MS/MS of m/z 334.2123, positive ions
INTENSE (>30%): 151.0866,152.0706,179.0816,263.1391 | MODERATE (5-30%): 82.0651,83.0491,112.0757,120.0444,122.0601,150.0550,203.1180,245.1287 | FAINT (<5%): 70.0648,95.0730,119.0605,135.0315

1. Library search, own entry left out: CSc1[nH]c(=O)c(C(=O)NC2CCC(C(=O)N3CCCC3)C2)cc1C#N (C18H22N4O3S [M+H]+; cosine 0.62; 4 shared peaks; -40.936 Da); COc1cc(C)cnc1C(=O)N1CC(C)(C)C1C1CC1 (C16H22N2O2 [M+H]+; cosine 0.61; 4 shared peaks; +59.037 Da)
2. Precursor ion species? [M+H]+
3. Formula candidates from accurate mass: C16H29F2N3S (0.0 ppm), C18H27N3O3 (-0.7 ppm), C13H27F4N3O2 (+3.3 ppm); 9 CHNOPSFCl formulas within 5 ppm
4. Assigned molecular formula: C18H27N3O3
5. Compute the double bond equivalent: 7
6. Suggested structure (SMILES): COC(=O)C(c1cccnc1)N1CCC(CO)(NCC2CC2)CC1
7. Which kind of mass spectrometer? Orbitrap ID-X
8. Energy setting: NCE 30%
